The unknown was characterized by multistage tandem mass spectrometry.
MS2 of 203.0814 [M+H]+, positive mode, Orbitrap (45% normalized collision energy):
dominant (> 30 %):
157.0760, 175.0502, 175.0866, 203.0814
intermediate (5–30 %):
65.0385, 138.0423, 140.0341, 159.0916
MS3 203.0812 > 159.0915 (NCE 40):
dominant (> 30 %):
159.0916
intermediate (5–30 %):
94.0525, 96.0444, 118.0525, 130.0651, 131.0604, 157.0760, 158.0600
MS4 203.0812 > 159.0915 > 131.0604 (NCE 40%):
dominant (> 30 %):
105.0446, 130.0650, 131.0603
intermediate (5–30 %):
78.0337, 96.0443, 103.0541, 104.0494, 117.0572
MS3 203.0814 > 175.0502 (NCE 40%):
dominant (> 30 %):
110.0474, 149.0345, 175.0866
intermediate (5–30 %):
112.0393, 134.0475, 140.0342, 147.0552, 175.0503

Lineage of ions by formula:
C11H11N2O2+ -(CO2)-> C10H11N2+ -(C2H4)-> C8H7N2+
C11H11N2O2+ -(C2H4)-> C9H7N2O2+
Formula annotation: C11H10N2O2. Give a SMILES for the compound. c1(C2CC2)cn2cc(C(=O)O)ccc2n1.
